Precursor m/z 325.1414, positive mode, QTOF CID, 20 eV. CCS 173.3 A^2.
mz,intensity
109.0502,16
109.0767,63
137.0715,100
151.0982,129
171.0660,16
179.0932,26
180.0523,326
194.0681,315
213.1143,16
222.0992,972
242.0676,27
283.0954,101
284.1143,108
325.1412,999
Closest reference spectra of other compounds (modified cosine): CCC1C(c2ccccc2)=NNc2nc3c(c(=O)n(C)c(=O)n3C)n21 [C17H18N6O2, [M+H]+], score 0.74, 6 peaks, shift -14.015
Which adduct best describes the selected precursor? [M+H]+
MONOISOTOPIC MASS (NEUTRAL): 324.1335
Candidate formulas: C14H25ClO6 (+0.5 ppm), C16H16N6O2 (+2.0 ppm), C11H17ClN10 (+4.6 ppm), C13H20N6O2S (-8.4 ppm); 53 CHNOPSFCl formulas within 10 ppm
Assigned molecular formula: C16H16N6O2
Hydrogen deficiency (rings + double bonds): 12
SMILES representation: CCCn1c2c(=O)[nH]c(=O)n(C)c2n2c(-c3ccccc3)nnc12
